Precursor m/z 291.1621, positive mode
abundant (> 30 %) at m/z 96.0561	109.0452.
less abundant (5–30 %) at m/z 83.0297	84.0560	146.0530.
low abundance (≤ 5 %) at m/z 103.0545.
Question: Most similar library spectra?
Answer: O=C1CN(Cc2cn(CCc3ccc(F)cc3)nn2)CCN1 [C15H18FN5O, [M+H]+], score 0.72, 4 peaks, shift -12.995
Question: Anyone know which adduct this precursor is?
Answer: [M+H]+
Question: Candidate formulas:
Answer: C17H23ClN2 (-0.5 ppm), C15H19FN4O (+1.8 ppm), C10H22N6O2S (+8.0 ppm); 17 CHNOPSFCl formulas within 10 ppm
Question: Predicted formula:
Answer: C15H19FN4O
Question: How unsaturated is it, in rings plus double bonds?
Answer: 8
Question: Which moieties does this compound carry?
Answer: amide; benzene ring; aryl fluoride
Question: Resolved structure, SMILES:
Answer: Cc1nc(CNC(=O)CC(C)Cc2cccc(F)c2)n[nH]1
Question: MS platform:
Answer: Bruker timsTOF Pro 2
Question: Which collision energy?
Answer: 60 eV
Question: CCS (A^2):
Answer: 162.3
